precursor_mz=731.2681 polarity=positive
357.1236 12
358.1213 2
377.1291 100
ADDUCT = [2M+Na]+
NEUTRAL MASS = 354.1391
FORMULA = C17H20F2N2O4
INSTRUMENT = Bruker timsTOF Pro 2
COLLISION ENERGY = 40 eV
CCS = 258.1
